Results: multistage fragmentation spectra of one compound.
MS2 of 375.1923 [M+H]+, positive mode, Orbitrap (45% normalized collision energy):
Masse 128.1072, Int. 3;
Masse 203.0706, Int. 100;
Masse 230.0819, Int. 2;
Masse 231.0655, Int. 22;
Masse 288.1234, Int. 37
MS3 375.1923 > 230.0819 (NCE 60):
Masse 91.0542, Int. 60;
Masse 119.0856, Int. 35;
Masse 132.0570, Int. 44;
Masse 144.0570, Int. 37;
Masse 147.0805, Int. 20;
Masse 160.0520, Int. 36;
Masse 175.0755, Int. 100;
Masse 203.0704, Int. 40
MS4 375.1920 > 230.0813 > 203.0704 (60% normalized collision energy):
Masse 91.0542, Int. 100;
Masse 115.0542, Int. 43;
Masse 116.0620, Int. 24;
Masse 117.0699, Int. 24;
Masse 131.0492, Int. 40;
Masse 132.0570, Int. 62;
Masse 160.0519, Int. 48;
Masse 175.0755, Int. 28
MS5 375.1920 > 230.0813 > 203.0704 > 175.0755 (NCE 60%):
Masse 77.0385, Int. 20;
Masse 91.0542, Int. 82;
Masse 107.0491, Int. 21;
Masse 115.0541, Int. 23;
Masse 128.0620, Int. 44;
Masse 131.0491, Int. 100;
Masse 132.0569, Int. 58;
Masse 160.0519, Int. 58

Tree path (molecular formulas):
C20H27N2O5+ -(C7H15NO2)-> C13H12NO3+ -(CHN)-> C12H11O3+ -(CO)-> C11H11O2+
What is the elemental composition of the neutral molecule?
C20H26N2O5
Compound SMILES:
Cc1c(CC(=O)NCCCN2CCOCC2)c(=O)oc2c(C)c(O)ccc12
